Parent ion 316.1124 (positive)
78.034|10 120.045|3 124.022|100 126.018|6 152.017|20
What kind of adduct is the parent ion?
[M+H]+
Enter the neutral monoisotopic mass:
315.1041
Which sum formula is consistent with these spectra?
C16H17N3O2S
Fragment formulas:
152.017 C7H6NOS+, 124.022 C6H6NS+, 78.034 C5H4N+
Candidate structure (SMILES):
CN(C)C(=O)c1ccc(NC(=O)CSc2ccccn2)cc1
Common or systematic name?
N,N-dimethyl-4-[2-(pyridin-2-ylsulfanyl)acetamido]benzamide
Which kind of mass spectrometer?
Bruker timsTOF Pro 2
CE:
40 eV
CCS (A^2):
181.1
